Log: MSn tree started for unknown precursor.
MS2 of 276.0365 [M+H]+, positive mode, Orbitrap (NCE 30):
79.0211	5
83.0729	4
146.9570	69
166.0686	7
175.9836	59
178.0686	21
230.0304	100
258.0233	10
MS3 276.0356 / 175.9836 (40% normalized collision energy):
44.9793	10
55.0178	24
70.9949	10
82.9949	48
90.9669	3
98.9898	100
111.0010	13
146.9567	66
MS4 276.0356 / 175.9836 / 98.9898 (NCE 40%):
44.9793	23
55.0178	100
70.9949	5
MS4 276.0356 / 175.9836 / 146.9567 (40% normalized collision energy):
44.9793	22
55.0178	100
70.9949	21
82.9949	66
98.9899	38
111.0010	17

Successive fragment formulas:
C10H14NO4S2+, minus C5H8O2 gives C5H6NO2S2+, minus CH3N gives C4H3O2S2+
1. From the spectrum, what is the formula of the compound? C10H13NO4S2
2. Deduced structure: C1C(C(=O)O)CCCN1S(=O)(=O)c1cccs1
